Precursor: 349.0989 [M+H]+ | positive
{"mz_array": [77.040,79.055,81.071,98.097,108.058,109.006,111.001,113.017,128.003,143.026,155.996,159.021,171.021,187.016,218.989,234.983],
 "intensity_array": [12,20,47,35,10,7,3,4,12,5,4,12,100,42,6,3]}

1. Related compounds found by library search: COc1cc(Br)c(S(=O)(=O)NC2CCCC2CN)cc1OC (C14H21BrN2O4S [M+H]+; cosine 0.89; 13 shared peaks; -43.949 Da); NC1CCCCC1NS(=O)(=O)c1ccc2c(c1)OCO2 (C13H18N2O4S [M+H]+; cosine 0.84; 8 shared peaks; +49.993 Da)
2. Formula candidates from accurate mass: C14H27Cl2FS2 (+0.3 ppm), C14H21ClN2O4S (+1.6 ppm), C13H21F4O2PS (-5.7 ppm), C20H16ClF3 (+6.8 ppm); 113 CHNOPSFCl formulas within 10 ppm
3. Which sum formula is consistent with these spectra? C14H21ClN2O4S
4. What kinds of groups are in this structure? methoxy; primary amine; sulfonamide; benzene ring; aryl chloride
5. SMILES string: COc1cc(Cl)c(S(=O)(=O)NC2CCCCC2N)cc1OC
6. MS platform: Bruker timsTOF Pro 2
7. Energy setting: 40 eV
8. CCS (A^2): 181.3
